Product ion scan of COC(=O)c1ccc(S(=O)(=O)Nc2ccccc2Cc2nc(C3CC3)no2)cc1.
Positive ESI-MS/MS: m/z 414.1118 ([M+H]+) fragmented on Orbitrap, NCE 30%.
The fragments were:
Large: [83.0603 [C4H7N2+], 133.0523, 163.0504, 169.0762 [C11H9N2+], 197.0712 [C12H9N2O+], 198.0789, 199.0062 [C8H7O4S+], 215.1057]
